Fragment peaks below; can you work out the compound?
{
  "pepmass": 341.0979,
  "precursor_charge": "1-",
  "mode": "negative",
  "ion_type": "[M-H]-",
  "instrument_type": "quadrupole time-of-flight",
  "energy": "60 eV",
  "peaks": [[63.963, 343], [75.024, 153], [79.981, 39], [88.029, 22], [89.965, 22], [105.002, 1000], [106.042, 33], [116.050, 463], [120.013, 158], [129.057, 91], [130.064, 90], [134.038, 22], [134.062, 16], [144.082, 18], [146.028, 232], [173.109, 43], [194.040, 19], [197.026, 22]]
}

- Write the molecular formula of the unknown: C15H19FN2O4S
- Please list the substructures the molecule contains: carboxylic acid; tertiary amine; sulfonamide; benzene ring; piperazine; aryl fluoride
- Structure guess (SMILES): O=C(O)c1ccc(CN2CCN(S(=O)(=O)C3CC3)CC2)c(F)c1
